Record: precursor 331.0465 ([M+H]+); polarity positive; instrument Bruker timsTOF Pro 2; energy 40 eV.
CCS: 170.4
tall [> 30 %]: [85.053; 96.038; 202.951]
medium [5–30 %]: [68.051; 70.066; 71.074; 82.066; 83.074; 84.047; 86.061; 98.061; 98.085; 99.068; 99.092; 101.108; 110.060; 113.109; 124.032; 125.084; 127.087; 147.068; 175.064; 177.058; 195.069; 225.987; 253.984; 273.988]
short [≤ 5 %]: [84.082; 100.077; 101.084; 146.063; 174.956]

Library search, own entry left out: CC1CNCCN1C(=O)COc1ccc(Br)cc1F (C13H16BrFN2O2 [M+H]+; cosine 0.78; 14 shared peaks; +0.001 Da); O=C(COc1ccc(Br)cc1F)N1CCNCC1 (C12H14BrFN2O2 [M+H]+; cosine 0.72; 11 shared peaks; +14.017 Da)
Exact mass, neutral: 330.0379
Which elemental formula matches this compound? C13H16BrFN2O2
Structure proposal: CC1CN(C(=O)COc2ccc(Br)cc2F)CCN1
